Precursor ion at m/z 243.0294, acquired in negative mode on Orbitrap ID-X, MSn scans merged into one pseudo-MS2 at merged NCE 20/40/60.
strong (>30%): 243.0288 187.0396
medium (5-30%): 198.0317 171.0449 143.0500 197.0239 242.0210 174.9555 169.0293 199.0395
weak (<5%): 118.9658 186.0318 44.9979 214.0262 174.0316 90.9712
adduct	[M-H]-
formula	C13H8O5
class	Coumarins and derivatives
np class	Shikimates and Phenylpropanoids; Coumarins; Simple coumarins
smiles	O=c1oc2cc(O)ccc2c2cc(O)c(O)cc12
name	Urolithin C
